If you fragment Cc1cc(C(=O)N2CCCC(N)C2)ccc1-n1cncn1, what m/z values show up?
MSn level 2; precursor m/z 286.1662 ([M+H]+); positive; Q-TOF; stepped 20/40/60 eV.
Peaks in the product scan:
#MZ  Rel. Int.  assignment
77.0389  6  C6H5+
78.0345  3  C5H4N+
89.0387  2  C7H5+
104.0498  19  C7H6N+
131.0610  8
132.0449  7  C8H6NO+
158.0720  5  C9H8N3+
159.0566  12
186.0674  100  C10H8N3O+
269.1403  40  C15H17N4O+
286.1670  15  C15H20N5O+
